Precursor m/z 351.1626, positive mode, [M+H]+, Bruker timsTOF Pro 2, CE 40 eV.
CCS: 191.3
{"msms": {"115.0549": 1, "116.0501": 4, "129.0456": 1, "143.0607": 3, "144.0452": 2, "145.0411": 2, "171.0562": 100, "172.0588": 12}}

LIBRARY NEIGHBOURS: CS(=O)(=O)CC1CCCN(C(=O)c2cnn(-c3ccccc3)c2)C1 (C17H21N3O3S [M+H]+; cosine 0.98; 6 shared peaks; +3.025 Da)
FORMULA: C20H19FN4O
GROUPS: amide; aniline nitrogen; benzene ring; piperazine; pyrazole; aryl fluoride
SMILES: N1(c2ccc(F)cc2)CCN(C(=O)c2cnn(-c3ccccc3)c2)CC1
